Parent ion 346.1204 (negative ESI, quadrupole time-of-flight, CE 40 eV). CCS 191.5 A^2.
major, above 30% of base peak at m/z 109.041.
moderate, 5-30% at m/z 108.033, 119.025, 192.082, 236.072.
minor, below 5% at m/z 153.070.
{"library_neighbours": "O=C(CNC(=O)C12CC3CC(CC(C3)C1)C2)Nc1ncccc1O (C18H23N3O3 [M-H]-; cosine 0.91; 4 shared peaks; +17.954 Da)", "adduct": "[M-H]-", "neutral_mass": "347.1270", "formula": "C20H17N3O3", "precursor_ion": "C20H16N3O3-", "smiles": "O=C(CNC(=O)c1ccc(-c2ccccc2)cc1)Nc1cnccc1O", "name": "2-({[1,1'-biphenyl]-4-yl}formamido)-N-(4-hydroxypyridin-3-yl)acetamide"}
